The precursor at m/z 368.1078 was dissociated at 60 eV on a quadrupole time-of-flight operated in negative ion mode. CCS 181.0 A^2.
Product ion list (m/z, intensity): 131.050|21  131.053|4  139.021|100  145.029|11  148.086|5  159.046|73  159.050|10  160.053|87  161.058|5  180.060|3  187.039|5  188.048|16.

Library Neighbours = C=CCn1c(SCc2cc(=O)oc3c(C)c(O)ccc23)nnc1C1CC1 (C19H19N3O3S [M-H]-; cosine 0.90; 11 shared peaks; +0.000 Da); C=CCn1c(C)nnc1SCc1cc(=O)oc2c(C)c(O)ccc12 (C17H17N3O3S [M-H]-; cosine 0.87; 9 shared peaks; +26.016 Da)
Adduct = [M-H]-
Formula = C19H19N3O3S
Fragments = 187.039 C11H7O3-; 180.060 C8H10N3S-; 159.046 C10H7O2-; 145.029 C9H5O2-; 131.050 C9H7O-
Groups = phenol, thioether, benzene ring
Smiles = Cc1c(O)ccc2c(CSc3nnc(C4CC4)n3C3CC3)cc(=O)oc12
Name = 4-{[(4,5-dicyclopropyl-4H-1,2,4-triazol-3-yl)sulfanyl]methyl}-7-hydroxy-8-methyl-2H-chromen-2-one
